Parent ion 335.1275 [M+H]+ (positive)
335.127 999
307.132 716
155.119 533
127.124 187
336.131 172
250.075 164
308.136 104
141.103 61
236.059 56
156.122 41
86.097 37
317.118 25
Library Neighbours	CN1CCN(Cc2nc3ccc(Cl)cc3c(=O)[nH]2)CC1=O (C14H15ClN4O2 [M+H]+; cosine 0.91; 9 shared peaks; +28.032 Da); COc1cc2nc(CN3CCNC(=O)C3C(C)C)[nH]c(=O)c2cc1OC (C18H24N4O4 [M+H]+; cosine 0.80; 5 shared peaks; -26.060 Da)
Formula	C16H19ClN4O2
Fragments	307.132 C15H20ClN4O+; 250.075 C12H13ClN3O+; 155.119 C8H15N2O+; 141.103 C7H13N2O+; 127.124 C7H15N2+
Smiles	CC(C)N1CCN(Cc2nc3ccc(Cl)cc3c(=O)[nH]2)CC1=O
Name	6-chloro-2-{[3-oxo-4-(propan-2-yl)piperazin-1-yl]methyl}-3,4-dihydroquinazolin-4-one
Instrument	Bruker timsTOF Pro 2
Collision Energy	20 eV
Ccs	180.8
